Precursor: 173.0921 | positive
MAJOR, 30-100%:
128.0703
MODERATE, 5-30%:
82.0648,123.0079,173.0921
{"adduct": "[M+H-H2O]+", "neutral_mass": "190.0954", "candidate_formulas": "C7H14N2O4 (+0.2 ppm)", "formula": "C7H14N2O4", "class": "Organic acids and derivatives > Carboxylic acids and derivatives", "np_class": "Amino acids and Peptides / Small peptides / Aminoacids", "smiles": "NC(CCCC(N)C(=O)O)C(=O)O", "name": "2,6-Diaminopimelic acid", "instrument": "Orbitrap ID-X", "collision_energy": "20% (normalized)"}
